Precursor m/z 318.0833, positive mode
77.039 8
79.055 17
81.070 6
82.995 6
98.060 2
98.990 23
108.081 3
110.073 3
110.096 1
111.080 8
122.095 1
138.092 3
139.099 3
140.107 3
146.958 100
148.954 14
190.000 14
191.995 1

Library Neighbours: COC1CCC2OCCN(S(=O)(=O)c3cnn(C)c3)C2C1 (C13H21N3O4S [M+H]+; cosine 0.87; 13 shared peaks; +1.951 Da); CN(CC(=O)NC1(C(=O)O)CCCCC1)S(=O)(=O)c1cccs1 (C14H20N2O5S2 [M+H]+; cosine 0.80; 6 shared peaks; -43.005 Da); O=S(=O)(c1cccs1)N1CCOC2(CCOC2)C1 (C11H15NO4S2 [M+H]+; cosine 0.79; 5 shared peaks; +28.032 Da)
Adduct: [M+H]+
Candidate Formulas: C13H11N5O5 (0.0 ppm), C13H19NO4S2 (+1.5 ppm), C10H15ClF3N3O3 (+2.0 ppm), C8H17FN3O7P (-8.8 ppm); 60 CHNOPSFCl formulas within 10 ppm
Formula: C13H19NO4S2
Smiles: COC1CCC2OCCN(S(=O)(=O)c3cccs3)C2C1
Name: 6-methoxy-4-(thiophene-2-sulfonyl)-octahydro-2H-1,4-benzoxazine
Instrument: Bruker timsTOF Pro 2
Collision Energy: 40 eV
Ccs: 161.6
